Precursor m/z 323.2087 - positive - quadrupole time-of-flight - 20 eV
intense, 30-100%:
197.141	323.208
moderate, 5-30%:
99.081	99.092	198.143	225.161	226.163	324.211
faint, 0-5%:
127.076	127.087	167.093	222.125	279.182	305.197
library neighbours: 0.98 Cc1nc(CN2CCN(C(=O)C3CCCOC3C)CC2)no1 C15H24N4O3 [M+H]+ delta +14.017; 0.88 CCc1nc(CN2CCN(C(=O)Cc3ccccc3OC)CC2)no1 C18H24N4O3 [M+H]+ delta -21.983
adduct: [M+H]+
candidate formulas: C9H26N10OS (+0.8 ppm), C14H31N2O4P (-2.2 ppm), C16H26N4O3 (+2.9 ppm), C14H28F2N4S (+3.6 ppm); 17 CHNOPSFCl formulas within 10 ppm
formula: C16H26N4O3
name: 1-[(5-ethyl-1,2,4-oxadiazol-3-yl)methyl]-4-(2-methyloxane-3-carbonyl)piperazine
smiles: CCc1nc(CN2CCN(C(=O)C3CCCOC3C)CC2)no1
